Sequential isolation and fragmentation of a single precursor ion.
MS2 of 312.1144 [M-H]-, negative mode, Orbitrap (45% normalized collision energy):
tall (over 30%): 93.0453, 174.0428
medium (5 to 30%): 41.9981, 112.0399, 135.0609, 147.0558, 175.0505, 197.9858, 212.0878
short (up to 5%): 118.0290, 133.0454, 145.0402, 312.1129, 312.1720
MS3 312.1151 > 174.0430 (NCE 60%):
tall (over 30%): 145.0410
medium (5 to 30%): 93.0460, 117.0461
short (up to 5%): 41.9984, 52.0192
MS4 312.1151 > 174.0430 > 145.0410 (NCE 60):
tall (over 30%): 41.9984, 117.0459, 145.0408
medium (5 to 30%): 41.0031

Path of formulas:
C17H15FN3O2- -(C8H9FN)-> C9H6N2O2- -(CHO)-> C8H5N2O-
Formula:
C17H16FN3O2
Assigned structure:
CN1C(=O)CC(C(=O)Nc2ccncc2)C1c1ccc(F)cc1
